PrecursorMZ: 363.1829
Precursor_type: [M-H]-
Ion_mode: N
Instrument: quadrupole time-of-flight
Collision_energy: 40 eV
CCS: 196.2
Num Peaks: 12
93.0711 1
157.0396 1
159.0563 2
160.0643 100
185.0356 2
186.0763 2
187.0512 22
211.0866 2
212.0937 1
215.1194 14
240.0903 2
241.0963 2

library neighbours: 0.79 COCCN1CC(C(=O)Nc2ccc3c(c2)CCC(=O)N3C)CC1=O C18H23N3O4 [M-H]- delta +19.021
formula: C21H24N4O2
precursor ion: C21H23N4O2-
fragments: 215.1194 C13H15N2O-, 187.0512 C10H7N2O2-, 160.0643 C9H8N2O-
groups: amide, lactam, benzene ring, alkyne
smiles: C#CCCC1(CCC(=O)Nc2ccc3c(c2)CCC(=O)N3CC2CC2)N=N1
